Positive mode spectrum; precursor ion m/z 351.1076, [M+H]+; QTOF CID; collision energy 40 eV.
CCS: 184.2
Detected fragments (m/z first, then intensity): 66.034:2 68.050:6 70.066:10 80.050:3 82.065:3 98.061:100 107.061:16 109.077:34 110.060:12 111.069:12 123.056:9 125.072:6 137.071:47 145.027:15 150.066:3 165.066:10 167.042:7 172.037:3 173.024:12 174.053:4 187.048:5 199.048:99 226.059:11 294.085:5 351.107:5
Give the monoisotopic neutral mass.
350.0991
Formula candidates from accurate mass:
C19H15FN4S (+0.5 ppm), C13H15ClN8O2 (-0.9 ppm), C14H18F3N2O3P (-1.1 ppm), C16H13F3N4O2 (+3.6 ppm), C13H26Cl2FO3P (+6.5 ppm); 105 CHNOPSFCl formulas within 10 ppm
Determine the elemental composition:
C16H13F3N4O2
Fragment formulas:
199.048 C9H6F3N2+; 137.071 C7H9N2O+; 109.077 C6H9N2+
Which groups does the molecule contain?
benzene ring, pyrimidine, trifluoromethyl
Enter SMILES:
Cc1ncn(Cc2nc(-c3cccc(C(F)(F)F)c3)no2)c(=O)c1C
